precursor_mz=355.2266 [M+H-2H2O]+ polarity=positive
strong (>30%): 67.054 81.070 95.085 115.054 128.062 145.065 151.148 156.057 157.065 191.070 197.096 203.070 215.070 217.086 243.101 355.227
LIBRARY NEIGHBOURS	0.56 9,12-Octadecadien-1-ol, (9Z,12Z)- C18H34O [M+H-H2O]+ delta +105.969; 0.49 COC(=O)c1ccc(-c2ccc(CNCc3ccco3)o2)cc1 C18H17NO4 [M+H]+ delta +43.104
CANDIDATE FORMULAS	C23H34O5 (-0.4 ppm), C14H28F2N10O (-2.8 ppm), C16H31FN6O4 (+3.5 ppm); 18 CHNOPSFCl formulas within 5 ppm
FORMULA	C23H34O5
CLASS	Benzenoids > Benzene and substituted derivatives > Phenoxyacetic acid derivatives
SMILES	CCCCCC(O)CCC1C(O)CC2Cc3c(cccc3OCC(=O)O)CC21
NAME	Treprostinil
INSTRUMENT	Orbitrap ID-X, MSn scans merged into one pseudo-MS2
COLLISION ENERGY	stepped or merged NCE 20/30/40/60
